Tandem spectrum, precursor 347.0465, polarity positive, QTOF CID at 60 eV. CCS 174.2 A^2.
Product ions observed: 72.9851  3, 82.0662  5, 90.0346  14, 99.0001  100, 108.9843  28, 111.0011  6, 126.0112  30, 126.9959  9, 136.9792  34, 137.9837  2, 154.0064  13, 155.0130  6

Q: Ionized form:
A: [M+H]+
Q: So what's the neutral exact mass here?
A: 346.0390
Q: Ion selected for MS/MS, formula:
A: C13H16ClN2O5S+
Q: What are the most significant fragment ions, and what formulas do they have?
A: 136.9792 C7H2ClO+; 126.0112 C6H5ClN+; 108.9843 C6H2Cl+
Q: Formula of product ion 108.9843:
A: C6H2Cl+
Q: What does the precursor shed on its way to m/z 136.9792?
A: C6H14N2O4S
Q: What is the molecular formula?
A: C13H15ClN2O5S
Q: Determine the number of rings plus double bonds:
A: 7
Q: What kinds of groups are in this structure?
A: carboxylic acid, amide, sulfonamide, benzene ring, piperidine, aryl chloride
Q: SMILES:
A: NC(=O)c1cc(Cl)cc(S(=O)(=O)N2CCCC(C(=O)O)C2)c1
